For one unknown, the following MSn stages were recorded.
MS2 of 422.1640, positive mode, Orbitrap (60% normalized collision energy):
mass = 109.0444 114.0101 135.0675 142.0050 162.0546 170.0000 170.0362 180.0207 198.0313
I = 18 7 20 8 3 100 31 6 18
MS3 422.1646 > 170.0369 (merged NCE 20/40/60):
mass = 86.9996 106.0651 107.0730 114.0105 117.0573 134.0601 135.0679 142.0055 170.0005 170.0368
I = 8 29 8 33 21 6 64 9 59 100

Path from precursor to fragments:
C21H26ClFN3O3+ -(C13H17FN2O2)-> C8H9ClNO+
Question: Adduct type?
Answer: [M+H]+
Question: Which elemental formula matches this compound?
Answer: C21H25ClFN3O3
Question: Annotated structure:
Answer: CCOc1cc(N)c(Cl)cc1C(=O)NCC1CN(Cc2ccc(F)cc2)CCO1
Question: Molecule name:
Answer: Mosapride
